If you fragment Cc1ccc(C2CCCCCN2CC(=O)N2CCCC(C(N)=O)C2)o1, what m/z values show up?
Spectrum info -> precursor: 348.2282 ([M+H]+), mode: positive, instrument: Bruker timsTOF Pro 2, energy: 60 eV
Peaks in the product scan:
```
77.039 (I=15) C6H5+;
79.054 (I=17) C6H7+;
84.081 (I=100) C5H10N+;
91.054 (I=29) C7H7+;
95.050 (I=97) C6H7O+;
96.081 (I=27) C6H10N+;
100.076 (I=20) C5H10NO+;
105.070 (I=17) C8H9+;
112.076 (I=47) C6H10NO+;
117.070 (I=16) C9H9+;
128.062 (I=27) C10H8+;
129.103 (I=17) C6H13N2O+
```
